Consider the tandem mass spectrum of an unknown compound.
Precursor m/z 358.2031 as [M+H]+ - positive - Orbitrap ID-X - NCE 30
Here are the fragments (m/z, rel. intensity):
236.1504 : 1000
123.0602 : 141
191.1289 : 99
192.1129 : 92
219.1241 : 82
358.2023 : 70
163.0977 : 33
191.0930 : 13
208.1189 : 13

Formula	C19H24FN5O
Name	4-[(3R)-3-{[1-(2-fluorophenyl)ethyl]amino}pyrrolidin-1-yl]-5,6-dimethylpyrimidine-2-carboxamide
Smiles	Cc1nc(C(N)=O)nc(N2CCC(NC(C)c3ccccc3F)C2)c1C
